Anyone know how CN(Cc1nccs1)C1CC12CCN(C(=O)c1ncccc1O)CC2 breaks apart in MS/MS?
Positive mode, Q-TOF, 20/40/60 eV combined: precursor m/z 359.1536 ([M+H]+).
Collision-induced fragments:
intense [over 30%]: 108.081 110.097 136.112 231.114 359.155 | moderate [5 to 30%]: 94.029 153.138 274.157
CCS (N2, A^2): 178.3
